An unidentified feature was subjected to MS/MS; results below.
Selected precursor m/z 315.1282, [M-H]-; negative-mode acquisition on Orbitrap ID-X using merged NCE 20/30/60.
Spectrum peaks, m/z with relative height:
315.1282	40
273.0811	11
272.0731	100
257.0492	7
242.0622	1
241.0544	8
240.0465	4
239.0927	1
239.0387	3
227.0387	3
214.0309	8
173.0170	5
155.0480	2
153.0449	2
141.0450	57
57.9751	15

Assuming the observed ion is [M-H]-, M is 315.1282 + 1.0073 = 316.1355 Da.
Tolerance 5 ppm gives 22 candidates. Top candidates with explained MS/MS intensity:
C16H20N4OS -1.0 ppm, 95%
C16H26ClO2P -1.3 ppm, 64%
C8H22ClFN8S -1.9 ppm, 59%
C17H26Cl2O -1.9 ppm, 63%
C11H23F2N2O4P -2.8 ppm, 58%
C16H20N4OS accounts for m/z 239.0927 as C13H11N4O-, something the runner-up C16H26ClO2P cannot do.
We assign C16H20N4OS, which fits the MS/MS peaks best (-1.0 ppm; RDBE = 9).
Breaking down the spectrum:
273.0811 C13H13N4OS-, loss of propene (C3H6)
272.0731 C13H12N4OS-, loss of C3H7
257.0492 C12H9N4OS-, loss of C4H10
241.0544 C12H9N4S-, loss of C4H10O
227.0387 C11H7N4S-, loss of C5H12O
Rough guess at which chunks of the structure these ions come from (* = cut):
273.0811 *Sc1nnc(-c2c[nH]c3ccccc23)n1CCOC
272.0731 *Sc1nnc(-c2c[nH]c3ccccc23)n1CCOC
257.0492 *OCCn1c(S*)nnc1-c1c[nH]c2ccccc12
227.0387 *Cn1c(S*)nnc1-c1c[nH]c2ccccc12
Compound: CC(C)Sc1nnc(-c2c[nH]c3ccccc23)n1CCOC; Formula: C16H20N4OS
